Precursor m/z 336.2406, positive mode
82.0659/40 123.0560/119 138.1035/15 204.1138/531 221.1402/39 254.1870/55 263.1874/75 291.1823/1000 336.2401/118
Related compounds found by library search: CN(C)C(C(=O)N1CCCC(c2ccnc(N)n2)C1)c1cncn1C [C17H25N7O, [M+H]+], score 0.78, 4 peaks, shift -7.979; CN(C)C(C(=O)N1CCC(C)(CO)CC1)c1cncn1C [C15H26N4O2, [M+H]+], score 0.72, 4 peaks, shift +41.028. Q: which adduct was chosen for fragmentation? [M+H]+. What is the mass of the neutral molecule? 335.2321. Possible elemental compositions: C14H30FN5O3 (+0.2 ppm), C15H34N3O3P (-1.4 ppm), C16H34ClN3O2 (-1.9 ppm), C17H29N5O2 (+3.6 ppm), C16H33NO6 (+7.6 ppm); 10 CHNOPSFCl formulas within 10 ppm. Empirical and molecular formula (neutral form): C17H29N5O2. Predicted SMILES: CC(C)C(=O)NC1CCN(C(=O)C(c2cncn2C)N(C)C)CC1. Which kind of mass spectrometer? Bruker timsTOF Pro 2. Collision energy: 20 eV. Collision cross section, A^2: 182.1.
